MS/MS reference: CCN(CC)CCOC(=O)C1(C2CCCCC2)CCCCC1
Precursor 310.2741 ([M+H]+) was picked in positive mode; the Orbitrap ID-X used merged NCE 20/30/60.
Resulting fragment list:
55.0541/27  67.0540/14  69.0697/3  72.0806/5  73.0282/6  81.0697/9
83.0854/33  95.0854/17  100.1120/16  109.1011/30  155.1066/12  165.1639/34
237.1849/21  310.2742/100
